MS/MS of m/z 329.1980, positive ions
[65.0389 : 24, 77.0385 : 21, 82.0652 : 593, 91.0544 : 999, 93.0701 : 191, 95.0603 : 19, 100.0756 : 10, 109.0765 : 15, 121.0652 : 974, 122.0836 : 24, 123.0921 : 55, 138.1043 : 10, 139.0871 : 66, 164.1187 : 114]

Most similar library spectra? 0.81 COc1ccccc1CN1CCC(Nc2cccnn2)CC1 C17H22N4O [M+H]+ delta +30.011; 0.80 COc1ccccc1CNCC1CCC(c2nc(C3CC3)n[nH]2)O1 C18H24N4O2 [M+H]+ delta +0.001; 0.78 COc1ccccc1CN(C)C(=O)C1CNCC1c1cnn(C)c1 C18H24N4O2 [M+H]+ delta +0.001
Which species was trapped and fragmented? [M+H]+
What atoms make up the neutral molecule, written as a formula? C18H24N4O2
Give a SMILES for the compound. c1(CNC(=O)C(C)N2CC(n3cc(C)cn3)C2)ccccc1OC
Instrument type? Bruker timsTOF Pro 2
Which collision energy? 40 eV
Collision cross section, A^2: 184.8
